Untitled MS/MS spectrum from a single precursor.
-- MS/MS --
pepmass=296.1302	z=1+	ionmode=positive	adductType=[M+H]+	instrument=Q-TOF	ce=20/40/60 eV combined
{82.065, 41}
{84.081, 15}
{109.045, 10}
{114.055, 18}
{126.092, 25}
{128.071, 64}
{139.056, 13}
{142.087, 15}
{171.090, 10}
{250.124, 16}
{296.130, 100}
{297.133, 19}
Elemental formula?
C15H18FNO4
Deduced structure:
C(=O)(COc1cc(C)ccc1F)N1CCC(C(=O)O)CC1
